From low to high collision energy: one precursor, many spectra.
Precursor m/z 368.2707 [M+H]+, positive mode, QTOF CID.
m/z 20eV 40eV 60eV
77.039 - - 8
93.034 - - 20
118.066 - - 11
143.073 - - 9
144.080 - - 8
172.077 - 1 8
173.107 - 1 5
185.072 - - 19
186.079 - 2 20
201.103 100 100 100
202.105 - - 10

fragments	201.103 C12H13N2O+, 186.079 C11H10N2O+, 185.072 C11H9N2O+
formula	C23H33N3O
smiles	Cc1c(CNC2CCC3(CCCCC3)CC2)c(=O)n(-c2ccccc2)n1C
